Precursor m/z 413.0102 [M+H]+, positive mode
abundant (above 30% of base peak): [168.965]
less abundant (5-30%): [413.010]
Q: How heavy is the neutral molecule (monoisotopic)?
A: 412.0034
Q: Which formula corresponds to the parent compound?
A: C17H12BrF3N2O2
Q: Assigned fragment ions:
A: 168.965 C7H6Br+
Q: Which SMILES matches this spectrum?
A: C(F)(F)(F)c1nc2cc3c(cc2n1Cc1ccc(Br)cc1)OCCO3
Q: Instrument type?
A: Orbitrap ID-X
Q: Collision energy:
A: 20% (normalized)
